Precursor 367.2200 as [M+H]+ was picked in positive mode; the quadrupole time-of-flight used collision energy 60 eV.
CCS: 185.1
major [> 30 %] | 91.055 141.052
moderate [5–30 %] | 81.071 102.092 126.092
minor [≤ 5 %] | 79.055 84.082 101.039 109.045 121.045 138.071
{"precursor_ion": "C20H29F2N2O2+", "fragments": "141.052 C8H7F2+, 126.092 C7H12NO+, 102.092 C5H12NO+, 91.055 C7H7+, 81.071 C6H9+", "formula": "C20H28F2N2O2", "rdbe": "7", "groups": "amide; benzene ring", "smiles": "CC(C)(C)C(=O)NC1CCC(C(=O)NCc2ccc(C(F)F)cc2)CC1"}
